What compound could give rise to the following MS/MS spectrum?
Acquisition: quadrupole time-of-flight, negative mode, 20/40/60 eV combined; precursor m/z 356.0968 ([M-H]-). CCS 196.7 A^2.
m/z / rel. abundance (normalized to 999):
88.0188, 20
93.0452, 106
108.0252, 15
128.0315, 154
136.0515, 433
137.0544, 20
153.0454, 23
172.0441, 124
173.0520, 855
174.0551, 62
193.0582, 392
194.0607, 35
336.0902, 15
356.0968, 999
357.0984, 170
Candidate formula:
C17H13F2N5O2
Top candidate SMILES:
Cc1c(C(=O)Nc2ccc(C(N)=O)nc2)cnn1-c1ccc(F)cc1F
